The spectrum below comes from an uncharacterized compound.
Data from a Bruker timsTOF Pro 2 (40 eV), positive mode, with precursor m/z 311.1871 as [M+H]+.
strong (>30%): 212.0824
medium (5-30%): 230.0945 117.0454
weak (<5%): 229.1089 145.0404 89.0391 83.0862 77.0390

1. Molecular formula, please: C18H22N4O
2. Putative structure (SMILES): CC1(C)CCC1NC(=O)c1nc(C2CC2)n(-c2ccccc2)n1
